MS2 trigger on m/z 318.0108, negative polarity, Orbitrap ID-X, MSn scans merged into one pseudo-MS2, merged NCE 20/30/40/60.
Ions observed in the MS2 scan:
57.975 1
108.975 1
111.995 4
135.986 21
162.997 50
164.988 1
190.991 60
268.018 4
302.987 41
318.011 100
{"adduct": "[M-H]-", "formula": "C14H10ClN3O2S", "smiles": "COc1ccc2nc(NC(=O)c3cccnc3Cl)sc2c1"}
